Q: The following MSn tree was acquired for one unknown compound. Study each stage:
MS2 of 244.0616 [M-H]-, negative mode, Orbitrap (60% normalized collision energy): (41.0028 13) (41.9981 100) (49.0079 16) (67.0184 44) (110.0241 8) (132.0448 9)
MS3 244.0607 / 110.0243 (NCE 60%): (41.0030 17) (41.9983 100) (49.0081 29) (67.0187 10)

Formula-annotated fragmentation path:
C13H10NO4-, minus C8H6O2 gives C5H4NO2-
{"formula": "C13H11NO4", "smiles": "Cc1ccc(C(=O)O)cc1NC(=O)c1ccco1"}
